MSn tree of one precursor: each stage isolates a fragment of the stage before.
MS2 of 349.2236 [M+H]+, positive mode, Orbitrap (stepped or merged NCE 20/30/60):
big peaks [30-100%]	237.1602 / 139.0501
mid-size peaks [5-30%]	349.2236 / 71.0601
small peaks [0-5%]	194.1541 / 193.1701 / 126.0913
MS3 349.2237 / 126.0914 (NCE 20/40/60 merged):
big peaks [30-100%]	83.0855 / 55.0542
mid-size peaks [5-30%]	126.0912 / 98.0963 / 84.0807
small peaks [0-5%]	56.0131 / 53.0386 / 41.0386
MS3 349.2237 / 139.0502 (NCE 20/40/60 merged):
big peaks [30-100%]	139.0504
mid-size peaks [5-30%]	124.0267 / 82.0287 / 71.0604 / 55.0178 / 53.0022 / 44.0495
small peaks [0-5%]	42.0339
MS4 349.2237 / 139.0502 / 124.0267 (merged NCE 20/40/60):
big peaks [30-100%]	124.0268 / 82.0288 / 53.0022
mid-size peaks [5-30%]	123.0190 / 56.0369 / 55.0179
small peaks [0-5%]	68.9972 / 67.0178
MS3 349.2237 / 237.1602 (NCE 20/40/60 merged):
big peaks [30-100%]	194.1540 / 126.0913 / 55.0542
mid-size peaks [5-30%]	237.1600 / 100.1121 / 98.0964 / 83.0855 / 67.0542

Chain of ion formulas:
C18H29N4O3+, minus C11H17N3O2 gives C7H12NO+
C18H29N4O3+, minus C12H22N2O gives C6H7N2O2+, minus CH3 gives C5H4N2O2+
C18H29N4O3+, minus C5H8N2O gives C13H21N2O2+
1. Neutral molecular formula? C18H28N4O3
2. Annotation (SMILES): COc1nn(C)cc1C(=O)N1CCC(C(=O)N2CCCC(C)C2)CC1
